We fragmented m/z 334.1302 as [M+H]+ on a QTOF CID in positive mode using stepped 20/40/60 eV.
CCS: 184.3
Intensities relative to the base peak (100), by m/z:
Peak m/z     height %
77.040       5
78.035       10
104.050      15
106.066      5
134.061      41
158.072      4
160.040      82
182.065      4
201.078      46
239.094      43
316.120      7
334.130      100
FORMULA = C18H15N5O2
SMILES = c1cccc(-n2nc(C)cc2NC(=O)c2cc3nc(C)ccc3o2)n1
